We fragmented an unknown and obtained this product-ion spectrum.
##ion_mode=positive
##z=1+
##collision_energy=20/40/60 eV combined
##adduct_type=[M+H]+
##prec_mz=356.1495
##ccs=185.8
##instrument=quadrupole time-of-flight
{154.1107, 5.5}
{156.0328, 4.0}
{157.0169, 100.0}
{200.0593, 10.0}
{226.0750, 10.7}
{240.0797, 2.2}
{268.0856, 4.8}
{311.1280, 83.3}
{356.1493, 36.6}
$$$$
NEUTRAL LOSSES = CH3NO (formamide (or NH3 + CO)) to 311.1280
FORMULA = C15H22ClN5O3
SMILES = Cc1c(Cl)c(C(=O)N2CCN(C3(C(N)=O)CCOC3)CC2)nn1C
NAME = 3-[4-(4-chloro-1,5-dimethyl-1H-pyrazole-3-carbonyl)piperazin-1-yl]oxolane-3-carboxamide
